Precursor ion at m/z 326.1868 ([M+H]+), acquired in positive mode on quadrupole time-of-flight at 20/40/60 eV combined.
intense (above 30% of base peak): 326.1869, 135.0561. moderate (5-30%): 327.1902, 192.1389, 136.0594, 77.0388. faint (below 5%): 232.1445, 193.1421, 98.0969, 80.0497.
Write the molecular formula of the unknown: C19H23N3O2
Diagnostic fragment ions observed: 77.0388 = phenyl
Structure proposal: O=C(c1n[nH]c2c1CCC2)N1CCCC(COc2ccccc2)C1
Title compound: 1-{1H,4H,5H,6H-cyclopenta[c]pyrazole-3-carbonyl}-3-(phenoxymethyl)piperidine
